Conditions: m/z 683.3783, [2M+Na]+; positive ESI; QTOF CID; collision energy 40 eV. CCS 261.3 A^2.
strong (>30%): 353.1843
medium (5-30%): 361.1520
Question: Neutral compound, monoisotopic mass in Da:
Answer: 330.1943
Question: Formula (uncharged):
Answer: C19H26N2O3
Question: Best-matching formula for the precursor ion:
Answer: C38H52N4NaO6+
Question: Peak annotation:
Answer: 353.1843 C19H26N2NaO3+
